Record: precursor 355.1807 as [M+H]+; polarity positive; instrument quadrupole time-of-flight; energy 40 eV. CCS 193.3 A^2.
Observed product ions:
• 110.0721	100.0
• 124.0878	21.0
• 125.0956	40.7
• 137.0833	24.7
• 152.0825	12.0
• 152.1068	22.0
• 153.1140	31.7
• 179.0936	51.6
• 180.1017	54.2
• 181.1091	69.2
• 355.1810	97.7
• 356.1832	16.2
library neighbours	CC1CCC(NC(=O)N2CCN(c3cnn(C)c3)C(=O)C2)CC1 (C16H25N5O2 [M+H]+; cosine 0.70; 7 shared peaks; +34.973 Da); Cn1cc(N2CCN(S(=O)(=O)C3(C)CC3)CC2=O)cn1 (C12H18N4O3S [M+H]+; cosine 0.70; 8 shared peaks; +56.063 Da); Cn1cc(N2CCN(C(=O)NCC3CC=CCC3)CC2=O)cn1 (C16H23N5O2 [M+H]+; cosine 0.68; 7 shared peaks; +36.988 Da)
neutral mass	354.1726
formula	C16H26N4O3S
fragments	181.1091 C8H13N4O+; 179.0936 C8H11N4O+; 110.0721 C5H8N3+
smiles	C1CCC(C)(CS(=O)(=O)N2CCN(c3cnn(C)c3)C(=O)C2)CC1
